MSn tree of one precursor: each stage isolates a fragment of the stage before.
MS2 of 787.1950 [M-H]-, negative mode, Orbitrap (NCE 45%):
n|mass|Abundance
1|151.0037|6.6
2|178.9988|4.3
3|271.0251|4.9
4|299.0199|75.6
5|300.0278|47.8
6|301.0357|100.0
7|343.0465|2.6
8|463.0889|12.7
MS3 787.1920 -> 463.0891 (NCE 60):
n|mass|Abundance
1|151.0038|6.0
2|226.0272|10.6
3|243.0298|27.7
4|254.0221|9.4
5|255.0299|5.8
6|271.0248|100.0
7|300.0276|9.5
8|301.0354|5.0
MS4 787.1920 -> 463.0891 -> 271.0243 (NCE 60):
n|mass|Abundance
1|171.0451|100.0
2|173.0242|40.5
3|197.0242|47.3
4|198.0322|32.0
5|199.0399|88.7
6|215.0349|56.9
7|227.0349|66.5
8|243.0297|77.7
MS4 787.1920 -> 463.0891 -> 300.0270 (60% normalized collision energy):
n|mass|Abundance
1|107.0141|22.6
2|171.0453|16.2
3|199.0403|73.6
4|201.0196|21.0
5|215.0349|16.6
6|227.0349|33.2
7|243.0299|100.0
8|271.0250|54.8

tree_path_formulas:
C33H39O22- -(C12H20O10)-> C21H19O12- -(C7H12O6)-> C14H7O6-
C33H39O22- -(C12H20O10)-> C21H19O12- -(C6H11O5)-> C15H8O7-
Composition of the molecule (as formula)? C33H40O22
Classification: Phenylpropanoids and polyketides / Flavonoids
Natural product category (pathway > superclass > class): Shikimates and Phenylpropanoids / Flavonoids / Flavonols
Structure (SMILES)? O=c1c(OC2OC(CO)C(O)C(O)C2O)c(-c2ccc(O)c(O)c2)oc2cc(OC3OC(COC4OC(CO)C(O)C(O)C4O)C(O)C(O)C3O)cc(O)c12
Name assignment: Quercetin 3-O-beta-D-glucose-7-O-beta-D-gentiobioside
Anyone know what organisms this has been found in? Gleditsia triacanthos
